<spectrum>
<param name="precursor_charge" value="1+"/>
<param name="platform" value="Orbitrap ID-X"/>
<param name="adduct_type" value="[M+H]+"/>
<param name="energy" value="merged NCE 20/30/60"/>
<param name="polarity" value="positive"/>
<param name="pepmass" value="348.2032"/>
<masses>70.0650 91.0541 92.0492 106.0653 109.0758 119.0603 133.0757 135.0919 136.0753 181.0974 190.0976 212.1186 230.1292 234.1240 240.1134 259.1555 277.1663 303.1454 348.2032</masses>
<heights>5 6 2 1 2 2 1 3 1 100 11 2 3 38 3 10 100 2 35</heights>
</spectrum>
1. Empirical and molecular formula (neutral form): C17H25N5O3
2. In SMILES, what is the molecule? CCNC(=O)N1CCN(C(=O)c2cc(N3CCOCC3)ccn2)CC1
